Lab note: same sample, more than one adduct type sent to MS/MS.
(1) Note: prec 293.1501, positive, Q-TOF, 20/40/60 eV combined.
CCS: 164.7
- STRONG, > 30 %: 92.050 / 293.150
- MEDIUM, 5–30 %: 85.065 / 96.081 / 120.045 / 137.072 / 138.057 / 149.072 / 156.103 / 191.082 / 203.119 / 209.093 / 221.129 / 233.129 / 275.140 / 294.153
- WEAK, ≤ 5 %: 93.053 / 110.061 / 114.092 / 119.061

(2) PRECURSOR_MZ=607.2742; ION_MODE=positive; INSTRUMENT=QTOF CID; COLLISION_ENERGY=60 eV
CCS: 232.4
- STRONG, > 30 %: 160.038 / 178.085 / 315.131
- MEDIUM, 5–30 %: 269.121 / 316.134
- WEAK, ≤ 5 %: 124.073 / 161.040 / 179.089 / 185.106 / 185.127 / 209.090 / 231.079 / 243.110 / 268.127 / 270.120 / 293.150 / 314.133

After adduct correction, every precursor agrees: 292.1428 from 293.1501 as [M+H]+, 292.1425 from 607.2742 as [2M+Na]+.
1. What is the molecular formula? C15H20N2O4
2. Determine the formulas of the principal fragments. from the [M+H]+ precursor, 221.129 C12H17N2O2+, 209.093 C10H13N2O3+, 203.119 C12H15N2O+, 156.103 C8H14NO2+, 92.050 C6H6N+
3. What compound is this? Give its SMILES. Cc1cccc(C(=O)N(CCC(=O)O)CC2CCCO2)n1
4. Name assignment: 3-[1-(6-methylpyridin-2-yl)-N-[(oxolan-2-yl)methyl]formamido]propanoic acid
